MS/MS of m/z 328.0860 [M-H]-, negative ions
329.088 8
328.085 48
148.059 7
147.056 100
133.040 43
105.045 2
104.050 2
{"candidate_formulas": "C14H19NO6S (-0.1 ppm), C17H16ClN3O2 (+0.5 ppm), C14H20Cl2F3N (+2.4 ppm), C8H17F2N7OS2 (+8.7 ppm); 60 CHNOPSFCl formulas within 10 ppm", "formula": "C17H16ClN3O2", "fragments": "147.056 C8H7N2O-, 133.040 C7H5N2O-", "smiles": "c1(=O)c(C#N)c(C)ccn1CC(=O)Nc1c(C)cc(C)cc1Cl", "instrument": "Bruker timsTOF Pro 2", "collision_energy": "20/40/60 eV combined", "ccs": "190.7"}
